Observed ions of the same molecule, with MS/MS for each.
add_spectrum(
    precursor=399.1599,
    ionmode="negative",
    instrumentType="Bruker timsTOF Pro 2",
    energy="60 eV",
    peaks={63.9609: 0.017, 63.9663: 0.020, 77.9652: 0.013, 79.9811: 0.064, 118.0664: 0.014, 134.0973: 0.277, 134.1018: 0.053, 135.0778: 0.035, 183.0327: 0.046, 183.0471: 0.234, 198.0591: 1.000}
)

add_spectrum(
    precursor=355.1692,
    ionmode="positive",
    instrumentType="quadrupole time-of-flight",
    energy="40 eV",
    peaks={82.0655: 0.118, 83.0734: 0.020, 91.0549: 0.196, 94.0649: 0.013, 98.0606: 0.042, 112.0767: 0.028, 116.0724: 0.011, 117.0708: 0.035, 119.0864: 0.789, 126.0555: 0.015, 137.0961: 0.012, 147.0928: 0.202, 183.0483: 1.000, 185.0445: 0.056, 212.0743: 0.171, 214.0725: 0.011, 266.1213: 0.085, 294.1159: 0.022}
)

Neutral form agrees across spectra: 354.1617 from 399.1599 as [M+HCOO]-; 354.1619 from 355.1692 as [M+H]+.
- Molecular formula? C17H26N2O4S
- Assign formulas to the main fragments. from the [M+H]+ precursor, 212.0743 C10H14NO2S+, 183.0483 C9H11O2S+, 119.0864 C9H11+, 91.0549 C7H7+, 82.0655 C5H8N+
- Structure, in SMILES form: CC(C)c1ccc(S(=O)(=O)N2CCC(C(=O)NCCO)CC2)cc1
